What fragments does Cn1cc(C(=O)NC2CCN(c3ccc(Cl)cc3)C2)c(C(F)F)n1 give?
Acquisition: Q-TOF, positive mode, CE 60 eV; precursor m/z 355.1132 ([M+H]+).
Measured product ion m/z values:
83.030|24,109.040|28 (C5H5N2O+),111.000|103,117.058|25,130.066|23 (C9H8N+),131.042|35 (C5H5F2N2+),138.011|98 (C7H5ClN+),139.031|167 (C8H8Cl+),140.027|39,143.074|26,159.037|999,178.042|24 (C10H9ClN+),180.058|36 (C10H11ClN+)
